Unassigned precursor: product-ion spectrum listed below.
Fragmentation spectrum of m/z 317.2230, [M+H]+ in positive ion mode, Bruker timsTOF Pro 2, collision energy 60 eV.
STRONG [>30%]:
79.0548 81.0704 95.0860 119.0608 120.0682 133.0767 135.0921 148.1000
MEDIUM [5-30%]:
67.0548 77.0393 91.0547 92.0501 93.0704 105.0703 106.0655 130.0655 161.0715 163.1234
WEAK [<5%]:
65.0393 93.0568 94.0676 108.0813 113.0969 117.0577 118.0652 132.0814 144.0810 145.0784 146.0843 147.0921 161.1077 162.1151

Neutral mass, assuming [M+H]+: 317.2230 - 1.0073 = 316.2157 Da.
12 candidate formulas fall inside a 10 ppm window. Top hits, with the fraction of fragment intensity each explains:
C12H28N8S -0.1 ppm, 75%
C19H28N2O2 +2.0 ppm, 98%
C12H25FN8O +6.9 ppm, 76%
C14H26F2N6 -9.4 ppm, 76%
C17H27F3N2 +9.8 ppm, 75%
Alternative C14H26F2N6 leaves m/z 113.0969 unexplained; C19H28N2O2 annotates it as C7H13O+.
Result: C19H28N2O2 explains the most MS/MS signal at +2.0 ppm, RDBE 7.
Going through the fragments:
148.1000 C9H12N2+, loss of C10H17O2
135.0921 C8H11N2+, loss of C11H18O2
119.0608 C7H7N2+, loss of C12H22O2
95.0860 C7H11+, loss of C12H18N2O2
81.0704 C6H9+, loss of C13H20N2O2
These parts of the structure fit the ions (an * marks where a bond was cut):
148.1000 *N1CCCN(*)c2ccccc21
95.0860 *CC1CCCC(*)C1
81.0704 *C1CCCC(*)C1
Our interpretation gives 2-(3-methoxycyclohexyl)-1-(5-methyl-2,3,4,5-tetrahydro-1H-1,5-benzodiazepin-1-yl)ethan-1-one (C19H28N2O2): COC1CCCC(CC(=O)N2CCCN(C)c3ccccc32)C1
